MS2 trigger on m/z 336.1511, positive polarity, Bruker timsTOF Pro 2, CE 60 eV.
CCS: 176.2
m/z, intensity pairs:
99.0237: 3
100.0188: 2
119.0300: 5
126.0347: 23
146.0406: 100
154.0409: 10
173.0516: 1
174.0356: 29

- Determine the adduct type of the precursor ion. [M+H]+
- Which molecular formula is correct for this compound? C20H18FN3O
- Structure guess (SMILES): O=C(c1cc(F)cc2cccnc12)N(c1ccccn1)C1CCCC1
